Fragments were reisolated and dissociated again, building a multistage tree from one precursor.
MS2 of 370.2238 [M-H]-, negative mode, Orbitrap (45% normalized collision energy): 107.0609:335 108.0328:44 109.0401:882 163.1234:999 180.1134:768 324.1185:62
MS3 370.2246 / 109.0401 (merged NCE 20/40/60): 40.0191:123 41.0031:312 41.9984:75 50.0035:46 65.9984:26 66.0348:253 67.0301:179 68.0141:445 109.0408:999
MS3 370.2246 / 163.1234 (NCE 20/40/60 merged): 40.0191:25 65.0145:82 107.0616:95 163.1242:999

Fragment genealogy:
C20H28N5O2-, minus C15H23N3O gives C5H5N2O-
C20H28N5O2-, minus C10H13N3O2 gives C10H15N2-
{"formula": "C20H29N5O2", "smiles": "CCC(C)n1ncc(C(=O)Nc2ccnc(OCCN(C)C)c2)c1C1CC1"}
